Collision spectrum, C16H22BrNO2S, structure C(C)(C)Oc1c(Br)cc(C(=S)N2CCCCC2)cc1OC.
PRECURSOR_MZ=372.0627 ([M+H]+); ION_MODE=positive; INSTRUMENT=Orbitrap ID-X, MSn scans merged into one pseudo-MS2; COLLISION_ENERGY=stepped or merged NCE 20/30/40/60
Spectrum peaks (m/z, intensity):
372.063,0.37
330.016,0.49
244.926,1.00
229.903,0.47
201.908,0.54
128.053,0.07
121.982,0.02
94.995,0.06
93.987,0.08
92.979,0.08
86.096,0.09
71.990,0.03
69.070,0.09
68.979,0.04
